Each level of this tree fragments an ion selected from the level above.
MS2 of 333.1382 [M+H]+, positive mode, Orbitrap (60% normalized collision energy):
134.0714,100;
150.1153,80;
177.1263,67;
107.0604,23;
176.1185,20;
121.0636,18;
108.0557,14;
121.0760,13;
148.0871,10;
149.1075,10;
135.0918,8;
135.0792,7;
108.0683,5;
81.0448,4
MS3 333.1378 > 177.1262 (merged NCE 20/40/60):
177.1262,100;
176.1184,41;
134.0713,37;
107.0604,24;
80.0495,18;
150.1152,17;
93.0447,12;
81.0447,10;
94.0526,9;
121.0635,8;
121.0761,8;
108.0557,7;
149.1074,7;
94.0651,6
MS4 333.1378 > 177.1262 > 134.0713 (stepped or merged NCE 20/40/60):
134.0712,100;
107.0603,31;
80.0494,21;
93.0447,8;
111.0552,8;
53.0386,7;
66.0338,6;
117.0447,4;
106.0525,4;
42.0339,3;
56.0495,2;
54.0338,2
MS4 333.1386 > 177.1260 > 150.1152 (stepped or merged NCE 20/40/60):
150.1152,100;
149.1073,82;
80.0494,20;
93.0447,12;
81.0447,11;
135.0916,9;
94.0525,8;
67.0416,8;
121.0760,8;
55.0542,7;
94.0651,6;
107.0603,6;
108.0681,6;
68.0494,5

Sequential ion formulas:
C16H21N4O2S+ -(C6H6NO2S)-> C10H15N3+ -(C3H7)-> C7H8N3+
C16H21N4O2S+ -(C6H6NO2S)-> C10H15N3+ -(CHN)-> C9H14N2+
FORMULA: C16H20N4O2S
SMILES: Cc1ccc(S(=O)(=O)Nc2ccc(N3CCCCC3)nc2)cn1
